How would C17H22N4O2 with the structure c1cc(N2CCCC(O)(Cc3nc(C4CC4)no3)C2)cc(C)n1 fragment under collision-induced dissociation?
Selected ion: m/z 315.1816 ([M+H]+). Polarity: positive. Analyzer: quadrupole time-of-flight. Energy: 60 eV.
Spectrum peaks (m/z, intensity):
Large (>30%): [191.1185 [C11H15N2O+] 135.0920 [C8H11N2+] 121.0766 [C7H9N2+]]
Medium (5-30%): [189.1388 [C12H17N2+] 163.1235 [C10H15N2+] 163.0873 [C9H11N2O+] 133.0763 [C8H9N2+] 109.0770 [C6H9N2+] 108.0808 107.0731 94.0653 [C6H8N+] 93.0578 [C6H7N+]]
CCS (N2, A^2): 177.1
